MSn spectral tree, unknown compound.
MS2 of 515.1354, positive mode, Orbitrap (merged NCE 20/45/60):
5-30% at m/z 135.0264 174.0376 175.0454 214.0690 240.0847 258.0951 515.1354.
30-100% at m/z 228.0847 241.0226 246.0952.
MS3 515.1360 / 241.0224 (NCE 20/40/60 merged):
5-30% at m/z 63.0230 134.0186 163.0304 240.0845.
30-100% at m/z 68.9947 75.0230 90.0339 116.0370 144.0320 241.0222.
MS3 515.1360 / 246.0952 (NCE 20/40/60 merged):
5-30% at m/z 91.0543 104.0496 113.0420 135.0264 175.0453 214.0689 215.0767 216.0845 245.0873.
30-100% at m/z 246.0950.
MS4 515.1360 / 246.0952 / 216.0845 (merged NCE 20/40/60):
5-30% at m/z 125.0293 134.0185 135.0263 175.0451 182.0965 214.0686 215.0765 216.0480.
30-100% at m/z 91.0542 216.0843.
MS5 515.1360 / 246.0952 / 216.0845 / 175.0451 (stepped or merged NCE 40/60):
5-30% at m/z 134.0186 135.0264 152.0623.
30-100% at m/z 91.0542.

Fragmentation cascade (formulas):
C25H22F3N4O3S+, minus C15H18N2OS gives C10H4F3N2O2+
C25H22F3N4O3S+, minus C11H6F3N3O2 gives C14H16NOS+, minus CH2O gives C13H14NS+, minus C3H5 gives C10H9NS+
ADDUCT	[M+H]+
FORMULA	C25H21F3N4O3S
CLASS	Oxadiazoles
SMILES	O=C(NCC1(c2nc(-c3ccccc3)cs2)CCOCC1)c1cccc(-c2noc(C(F)(F)F)n2)c1
